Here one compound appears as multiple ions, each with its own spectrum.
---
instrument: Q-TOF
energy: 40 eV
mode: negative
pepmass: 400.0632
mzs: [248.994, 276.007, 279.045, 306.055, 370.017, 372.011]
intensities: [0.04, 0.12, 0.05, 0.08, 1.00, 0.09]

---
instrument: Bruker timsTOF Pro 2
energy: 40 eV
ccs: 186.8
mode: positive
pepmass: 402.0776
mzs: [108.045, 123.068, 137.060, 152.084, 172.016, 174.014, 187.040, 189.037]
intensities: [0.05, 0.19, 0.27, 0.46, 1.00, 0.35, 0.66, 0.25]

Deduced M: 401.0705 from 400.0632 as [M-H]-, 401.0703 from 402.0776 as [M+H]+.
{"formula": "C17H20ClNO6S", "fragments": "from the [M-H]- precursor, 370.017 C15H13ClNO6S-", "smiles": "COc1cc(S(=O)(=O)Nc2cc(OC)c(Cl)cc2OC)c(OC)cc1C", "name": "N-(4-chloro-2,5-dimethoxyphenyl)-2,5-dimethoxy-4-methylbenzene-1-sulfonamide"}
